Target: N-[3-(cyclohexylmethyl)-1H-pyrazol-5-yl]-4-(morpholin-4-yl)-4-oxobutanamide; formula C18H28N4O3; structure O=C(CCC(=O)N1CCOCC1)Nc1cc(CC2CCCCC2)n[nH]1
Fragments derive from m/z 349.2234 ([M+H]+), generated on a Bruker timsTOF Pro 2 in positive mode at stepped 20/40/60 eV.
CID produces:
70.029:4 <C3H4NO+>, 88.076:4 <C4H10NO+>, 114.055:11 <C5H8NO2+>, 142.087:20 <C7H12NO2+>, 170.082:100 <C8H12NO3+>, 180.150:2 <C10H18N3+>, 216.150:8 <C13H18N3+>, 234.160:5 <C13H20N3O+>, 262.155:11 <C14H20N3O2+>, 349.224:4 <C18H29N4O3+>
Collision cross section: 196.4
